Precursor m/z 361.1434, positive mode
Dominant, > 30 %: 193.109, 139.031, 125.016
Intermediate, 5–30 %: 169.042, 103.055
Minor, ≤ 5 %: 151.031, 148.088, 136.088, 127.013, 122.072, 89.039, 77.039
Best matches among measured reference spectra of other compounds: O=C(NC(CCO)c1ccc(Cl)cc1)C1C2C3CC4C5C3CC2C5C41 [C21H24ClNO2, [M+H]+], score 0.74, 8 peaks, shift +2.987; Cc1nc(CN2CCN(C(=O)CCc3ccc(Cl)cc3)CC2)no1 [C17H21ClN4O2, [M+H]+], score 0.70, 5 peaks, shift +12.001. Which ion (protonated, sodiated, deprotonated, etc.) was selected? [M+H]+. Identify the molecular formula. C18H21ClN4O2. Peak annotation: 193.109 C9H13N4O+, 169.042 C9H10ClO+, 139.031 C8H8Cl+, 125.016 C7H6Cl+, 103.055 C8H7+. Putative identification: 3-(4-chlorophenyl)-3-({[3-(1,5-dimethyl-1H-pyrazol-4-yl)-1,2-oxazol-5-yl]methyl}amino)propan-1-ol. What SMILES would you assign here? Cc1c(-c2cc(CNC(CCO)c3ccc(Cl)cc3)on2)cnn1C. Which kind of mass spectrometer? Bruker timsTOF Pro 2. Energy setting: stepped 20/40/60 eV. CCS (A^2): 194.2.
